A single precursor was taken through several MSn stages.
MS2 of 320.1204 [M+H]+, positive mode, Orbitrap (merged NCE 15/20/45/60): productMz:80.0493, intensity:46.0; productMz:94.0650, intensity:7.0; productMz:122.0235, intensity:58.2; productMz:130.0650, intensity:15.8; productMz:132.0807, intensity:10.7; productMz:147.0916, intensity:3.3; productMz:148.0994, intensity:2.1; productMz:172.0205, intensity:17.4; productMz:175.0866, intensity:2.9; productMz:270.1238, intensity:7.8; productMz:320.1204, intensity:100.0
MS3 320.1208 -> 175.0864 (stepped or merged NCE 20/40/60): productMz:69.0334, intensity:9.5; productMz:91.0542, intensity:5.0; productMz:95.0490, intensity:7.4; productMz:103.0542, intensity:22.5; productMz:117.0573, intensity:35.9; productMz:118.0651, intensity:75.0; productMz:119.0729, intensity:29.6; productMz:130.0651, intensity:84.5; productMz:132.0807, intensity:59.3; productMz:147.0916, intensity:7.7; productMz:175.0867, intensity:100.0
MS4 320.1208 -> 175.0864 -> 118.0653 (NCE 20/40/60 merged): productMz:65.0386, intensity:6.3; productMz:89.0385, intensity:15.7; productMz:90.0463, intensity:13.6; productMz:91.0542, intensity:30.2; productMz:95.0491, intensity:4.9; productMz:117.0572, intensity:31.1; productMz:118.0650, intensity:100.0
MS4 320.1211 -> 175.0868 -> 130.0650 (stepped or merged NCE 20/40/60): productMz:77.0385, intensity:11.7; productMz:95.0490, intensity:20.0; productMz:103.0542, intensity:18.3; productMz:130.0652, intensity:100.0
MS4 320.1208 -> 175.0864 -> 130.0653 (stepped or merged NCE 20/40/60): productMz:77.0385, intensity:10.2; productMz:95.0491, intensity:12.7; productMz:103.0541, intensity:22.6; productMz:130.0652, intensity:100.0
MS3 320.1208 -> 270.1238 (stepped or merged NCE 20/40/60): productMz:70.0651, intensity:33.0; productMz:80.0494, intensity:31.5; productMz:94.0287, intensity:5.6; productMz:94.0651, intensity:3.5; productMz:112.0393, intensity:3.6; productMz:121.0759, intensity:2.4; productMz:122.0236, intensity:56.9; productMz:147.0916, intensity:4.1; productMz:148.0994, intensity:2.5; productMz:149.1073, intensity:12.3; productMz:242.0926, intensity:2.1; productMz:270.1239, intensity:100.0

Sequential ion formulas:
C16H16F2N3O2+ -(C6H5F2NO)-> C10H11N2O+ -(C2H3NO)-> C8H8N+
C16H16F2N3O2+ -(C6H5F2NO)-> C10H11N2O+ -(CH3NO)-> C9H8N+
C16H16F2N3O2+ -(C6H5F2NO)-> C10H11N2O+ -(CH3NO)-> C9H8N+
C16H16F2N3O2+ -(CF2)-> C15H16N3O2+
FORMULA: C16H15F2N3O2
SMILES: O=C(c1ccc(OC(F)F)nc1)N1CCCC1c1ccncc1
